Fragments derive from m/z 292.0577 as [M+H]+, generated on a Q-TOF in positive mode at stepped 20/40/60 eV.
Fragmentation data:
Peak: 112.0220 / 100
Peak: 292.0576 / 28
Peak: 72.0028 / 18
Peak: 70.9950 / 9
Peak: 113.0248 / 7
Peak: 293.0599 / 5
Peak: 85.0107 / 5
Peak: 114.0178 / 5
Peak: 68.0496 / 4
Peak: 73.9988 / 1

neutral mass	291.0500
precursor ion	C13H14N3OS2+
fragments	112.0220 C5H6NS+
formula	C13H13N3OS2
rdbe	9
groups	thiophene, thiazole, pyrimidine
smiles	CCc1cc2c(=O)n(Cc3nc(C)cs3)cnc2s1
name	6-ethyl-3-[(4-methyl-1,3-thiazol-2-yl)methyl]-3H,4H-thieno[2,3-d]pyrimidin-4-one
